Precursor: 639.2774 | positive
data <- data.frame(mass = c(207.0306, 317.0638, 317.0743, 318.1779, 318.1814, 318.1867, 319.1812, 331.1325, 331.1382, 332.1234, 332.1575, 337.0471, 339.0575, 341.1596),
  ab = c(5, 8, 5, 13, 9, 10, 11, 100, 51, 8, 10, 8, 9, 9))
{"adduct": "[2M+Na]+", "formula": "C15H18F2N4O", "precursor_ion": "C30H36F4N8NaO2+", "groups": "urea; benzene ring; pyrazole", "smiles": "CC(c1ccccc1)N(C)C(=O)Nc1cnn(CC(F)F)c1", "name": "3-[1-(2,2-difluoroethyl)-1H-pyrazol-4-yl]-1-methyl-1-(1-phenylethyl)urea", "instrument": "Bruker timsTOF Pro 2", "collision_energy": "40 eV", "ccs": "236.4"}
